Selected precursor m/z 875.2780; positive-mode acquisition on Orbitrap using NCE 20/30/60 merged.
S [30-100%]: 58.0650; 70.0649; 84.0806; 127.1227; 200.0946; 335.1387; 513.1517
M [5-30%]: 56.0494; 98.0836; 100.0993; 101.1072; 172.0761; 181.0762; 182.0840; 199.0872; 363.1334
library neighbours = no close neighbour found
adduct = [M+H]+
formula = C47H44ClFN6O6S
precursor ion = C47H45ClFN6O6S+
fragments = 127.1227 C7H15N2+, 98.0836 C5H10N2+, 84.0806 C5H10N+, 70.0649 C4H8N+, 58.0650 C3H8N+
groups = carboxylic acid; methoxy; tertiary amine; benzene ring; piperazine; thiophene; pyrimidine
smiles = COc1ccccc1-c1nccc(COc2ccccc2CC(Oc2ncnc3sc(-c4ccc(F)cc4)c(-c4ccc(OCCN5CCN(C)CC5)c(Cl)c4C)c23)C(=O)O)n1
